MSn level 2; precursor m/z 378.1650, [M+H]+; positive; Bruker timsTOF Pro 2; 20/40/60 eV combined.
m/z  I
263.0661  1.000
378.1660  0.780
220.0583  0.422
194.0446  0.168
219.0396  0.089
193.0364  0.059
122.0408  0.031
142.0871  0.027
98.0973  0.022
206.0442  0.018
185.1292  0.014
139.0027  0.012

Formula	C19H24FN3O2S
Groups	alcohol; urea; benzene ring; piperidine; thiazole; aryl fluoride
Smiles	Cc1nc(-c2ccc(F)cc2)sc1C(C)NC(=O)N1CCC(C)(O)CC1
Name	N-{1-[2-(4-fluorophenyl)-4-methyl-1,3-thiazol-5-yl]ethyl}-4-hydroxy-4-methylpiperidine-1-carboxamide
